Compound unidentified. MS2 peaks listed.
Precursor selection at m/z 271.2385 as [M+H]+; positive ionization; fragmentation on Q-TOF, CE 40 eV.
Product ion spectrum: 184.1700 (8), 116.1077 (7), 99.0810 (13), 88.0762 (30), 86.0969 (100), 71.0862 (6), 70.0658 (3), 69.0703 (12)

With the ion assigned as [M+H]+, the free molecule has mass 271.2385 - 1.0073 = 270.2312.
Unambiguously C15H30N2O2: the only formula within 10 ppm (+1.8 ppm, RDBE 2).
Explaining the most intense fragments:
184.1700 C11H22NO+, loss of morpholine (C4H9NO)
99.0810 C6H11O+, loss of C9H20N2O
88.0762 C4H10NO+, loss of C11H21NO
86.0969 C5H12N+, loss of C10H19NO2
69.0703 C5H9+, loss of C10H22N2O2
Portions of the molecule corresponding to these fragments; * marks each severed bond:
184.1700 *C(C)(CC)CNC(=O)CC(C)(C)C
99.0810 *C(=O)CC(C)(C)C
88.0762 *N1CCOCC1
86.0969 *NCC(*)(C)CC
The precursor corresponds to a C15H30N2O2 species with structure CCC(C)(CNC(=O)CC(C)(C)C)N1CCOCC1.
Remember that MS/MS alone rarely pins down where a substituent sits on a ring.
